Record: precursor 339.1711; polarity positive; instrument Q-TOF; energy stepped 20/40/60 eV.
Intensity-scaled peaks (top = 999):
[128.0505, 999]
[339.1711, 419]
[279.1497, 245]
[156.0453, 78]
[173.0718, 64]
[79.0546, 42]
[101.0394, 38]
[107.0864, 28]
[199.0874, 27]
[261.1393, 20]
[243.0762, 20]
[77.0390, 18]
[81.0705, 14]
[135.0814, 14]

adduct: [M+H]+
formula: C20H22N2O3
fragments: 279.1497 C18H19N2O+, 173.0718 C10H9N2O+, 156.0453 C10H6NO+, 128.0505 C9H6N+, 79.0546 C6H7+
smiles: COC(=O)C1CC2CCCCC2N1C(=O)c1ccc2ccccc2n1
